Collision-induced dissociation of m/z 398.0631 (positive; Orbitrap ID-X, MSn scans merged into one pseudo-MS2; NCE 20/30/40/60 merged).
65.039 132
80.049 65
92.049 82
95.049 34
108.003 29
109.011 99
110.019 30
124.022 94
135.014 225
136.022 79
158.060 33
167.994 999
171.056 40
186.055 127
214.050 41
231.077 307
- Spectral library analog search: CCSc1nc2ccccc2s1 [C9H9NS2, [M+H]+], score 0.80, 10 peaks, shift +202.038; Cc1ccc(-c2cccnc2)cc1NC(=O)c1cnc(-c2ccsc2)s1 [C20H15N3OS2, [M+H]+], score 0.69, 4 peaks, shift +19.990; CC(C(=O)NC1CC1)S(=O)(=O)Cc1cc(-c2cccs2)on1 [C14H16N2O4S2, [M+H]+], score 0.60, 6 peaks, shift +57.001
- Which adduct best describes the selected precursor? [M+H]+
- MolecularFormula: C19H15N3O3S2
- Write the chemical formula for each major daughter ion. 231.077 C12H11N2O3+, 214.050 C12H8NO3+, 186.055 C11H8NO2+, 171.056 C10H7N2O+, 167.994 C7H6NS2+, 136.022 C7H6NS+, 135.014 C7H5NS+, 95.049 C6H7O+
- Write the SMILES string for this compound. COc1cc(C=C(C#N)C(N)=O)cc(CSc2nc3ccccc3s2)c1O
- Any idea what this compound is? Tyrphostin AG 825
